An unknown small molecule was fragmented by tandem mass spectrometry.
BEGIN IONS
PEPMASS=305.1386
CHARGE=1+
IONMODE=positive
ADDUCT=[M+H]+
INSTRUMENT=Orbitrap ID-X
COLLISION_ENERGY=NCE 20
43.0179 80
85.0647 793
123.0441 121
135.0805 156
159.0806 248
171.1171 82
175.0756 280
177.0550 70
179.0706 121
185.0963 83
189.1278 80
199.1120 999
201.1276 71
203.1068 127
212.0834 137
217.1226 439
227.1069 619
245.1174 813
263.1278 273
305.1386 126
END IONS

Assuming [M+H]+, subtracting the adduct gives 305.1386 - 1.0073 = 304.1313 Da for the neutral.
Exam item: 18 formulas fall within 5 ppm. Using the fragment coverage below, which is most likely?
C8H22FN4O5P +0.5 ppm, 98%
C17H20O5 +0.8 ppm, 100%
C18H16N4O -3.6 ppm, 46%
C12H21ClN4O3 +3.6 ppm, 82%
C11H21N4O4P +4.2 ppm, 89%
Equal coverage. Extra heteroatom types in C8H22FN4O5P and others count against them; C17H20O5 stands (+0.8 ppm, RDBE 8).
Product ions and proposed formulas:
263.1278 C15H19O4+, loss of ketene (C2H2O)
245.1174 C15H17O3+, loss of acetic acid (C2H4O2)
227.1069 C15H15O2+, loss of C2H6O3
217.1226 C14H17O2+, loss of C3H4O3
199.1120 C14H15O+, loss of C3H6O4
175.0756 C11H11O2+, loss of C6H10O3
159.0806 C11H11O+, loss of C6H10O4
135.0805 C9H11O+, loss of C8H10O4
85.0647 C5H9O+, loss of C12H12O4
Likely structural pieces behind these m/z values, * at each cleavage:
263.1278 *OC1c2c(C)coc2C(=O)C23OC2CCC(C)C13C
245.1174 *C1c2c(C)coc2C(=O)C23OC2CCC(C)C13C
It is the C17H20O5 compound drawn as C1CC2OC23C(=O)c2occ(C)c2C(OC(C)=O)C3(C)C1C.
Natural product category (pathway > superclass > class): Terpenoids > Sesquiterpenoids
